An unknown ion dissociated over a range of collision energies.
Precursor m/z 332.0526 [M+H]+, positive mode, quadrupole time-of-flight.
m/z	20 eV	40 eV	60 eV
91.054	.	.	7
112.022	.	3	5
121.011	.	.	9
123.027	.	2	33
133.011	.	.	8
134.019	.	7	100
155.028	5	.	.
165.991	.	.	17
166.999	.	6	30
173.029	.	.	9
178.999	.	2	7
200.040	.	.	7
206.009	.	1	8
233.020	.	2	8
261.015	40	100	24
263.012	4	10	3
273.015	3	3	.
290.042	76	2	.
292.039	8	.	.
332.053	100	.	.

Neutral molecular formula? C15H13N3O2S2. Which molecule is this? 1-{2-[2-(1,3-oxazol-4-yl)-1,3-thiazol-4-yl]-4H,5H,6H,7H-thieno[3,2-c]pyridin-5-yl}ethan-1-one. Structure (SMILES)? n1cocc1-c1nc(-c2cc3c(s2)CCN(C(C)=O)C3)cs1.
